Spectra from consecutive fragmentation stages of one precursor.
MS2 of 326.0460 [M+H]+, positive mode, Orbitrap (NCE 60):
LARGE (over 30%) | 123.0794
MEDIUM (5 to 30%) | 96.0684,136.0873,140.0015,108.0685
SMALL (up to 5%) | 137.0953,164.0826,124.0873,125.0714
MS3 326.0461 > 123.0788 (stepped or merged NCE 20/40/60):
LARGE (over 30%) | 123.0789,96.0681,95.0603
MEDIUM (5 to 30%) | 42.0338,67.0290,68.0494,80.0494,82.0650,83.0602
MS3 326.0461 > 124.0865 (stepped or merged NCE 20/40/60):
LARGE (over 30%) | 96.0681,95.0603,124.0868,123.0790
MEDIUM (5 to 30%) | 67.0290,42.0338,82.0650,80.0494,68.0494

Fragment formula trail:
C14H14Cl2N3O2+ -(C8H5Cl2O2)-> C6H9N3+
C14H14Cl2N3O2+ -(C8H4Cl2O2)-> C6H10N3+
Based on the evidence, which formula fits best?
C14H13Cl2N3O2
Please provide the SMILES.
Cc1cc(C)nc(NC(=O)COc2ccc(Cl)cc2Cl)n1
